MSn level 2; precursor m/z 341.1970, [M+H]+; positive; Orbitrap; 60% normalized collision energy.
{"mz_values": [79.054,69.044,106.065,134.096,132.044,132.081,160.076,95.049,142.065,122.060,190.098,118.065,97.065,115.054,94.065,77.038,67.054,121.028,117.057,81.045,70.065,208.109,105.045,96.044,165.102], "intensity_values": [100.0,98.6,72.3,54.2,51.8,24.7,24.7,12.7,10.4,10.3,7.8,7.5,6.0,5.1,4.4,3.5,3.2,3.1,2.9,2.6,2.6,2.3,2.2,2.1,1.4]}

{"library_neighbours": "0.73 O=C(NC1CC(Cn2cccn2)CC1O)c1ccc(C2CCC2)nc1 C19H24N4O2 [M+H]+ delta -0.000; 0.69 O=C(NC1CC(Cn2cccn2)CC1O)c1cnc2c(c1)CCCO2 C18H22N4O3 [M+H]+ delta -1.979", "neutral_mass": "340.1899", "formula": "C19H24N4O2", "fragments": "106.065 C7H8N+, 79.054 C6H7+, 69.044 C3H5N2+", "rdbe": "10", "smiles": "O=C(NC1CC(Cn2cccn2)CC1O)N1CCCc2ccccc21"}
